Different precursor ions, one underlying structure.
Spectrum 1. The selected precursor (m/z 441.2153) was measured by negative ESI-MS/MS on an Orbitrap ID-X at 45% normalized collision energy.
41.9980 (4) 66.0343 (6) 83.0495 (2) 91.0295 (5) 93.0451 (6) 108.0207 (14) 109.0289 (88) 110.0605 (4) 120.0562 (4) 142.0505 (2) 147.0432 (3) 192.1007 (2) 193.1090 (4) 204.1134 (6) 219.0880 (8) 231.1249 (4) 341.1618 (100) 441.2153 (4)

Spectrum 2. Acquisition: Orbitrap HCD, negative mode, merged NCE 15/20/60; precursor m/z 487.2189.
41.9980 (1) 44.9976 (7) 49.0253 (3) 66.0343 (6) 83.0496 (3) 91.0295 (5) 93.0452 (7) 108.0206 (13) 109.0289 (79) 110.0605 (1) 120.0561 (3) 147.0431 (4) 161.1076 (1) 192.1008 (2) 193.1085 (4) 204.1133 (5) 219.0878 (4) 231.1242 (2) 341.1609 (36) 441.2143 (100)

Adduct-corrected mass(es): 442.2226 from 441.2153 as [M-H]-, 442.2207 from 487.2189 as [M+HCOO]-.
1. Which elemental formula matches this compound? C23H30N4O5
2. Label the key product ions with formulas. from the [M-H]- precursor, 341.1618 C18H21N4O3-, 219.0880 C10H11N4O2-, 204.1134 C11H14N3O-, 109.0289 C6H5O2-, 93.0451 C5H5N2-
3. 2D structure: C1(Cn2cc(NC(=O)C3CCCN(C(=O)OC(C)(C)C)C3)cn2)COc2ccccc2O1
